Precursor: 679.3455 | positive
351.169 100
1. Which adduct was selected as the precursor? [2M+Na]+
2. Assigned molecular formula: C19H24N2O3
3. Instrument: Bruker timsTOF Pro 2
4. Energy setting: 20 eV
5. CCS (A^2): 265.3
